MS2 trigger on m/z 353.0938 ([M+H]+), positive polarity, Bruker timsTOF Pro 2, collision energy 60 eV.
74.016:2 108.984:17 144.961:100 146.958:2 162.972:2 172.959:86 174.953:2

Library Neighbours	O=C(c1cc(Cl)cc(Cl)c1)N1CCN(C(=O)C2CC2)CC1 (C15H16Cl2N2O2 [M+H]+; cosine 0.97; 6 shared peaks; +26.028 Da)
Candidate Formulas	C16H18Cl2N4O (+2.1 ppm), C11H20N4O5S2 (-2.8 ppm), C14H22ClO6P (+6.4 ppm), C9H17FN8O2S2 (-9.9 ppm); 126 CHNOPSFCl formulas within 10 ppm
Formula	C16H18Cl2N4O
Smiles	CC(C)Cc1nnc2n1CCN(C(=O)c1ccc(Cl)c(Cl)c1)C2
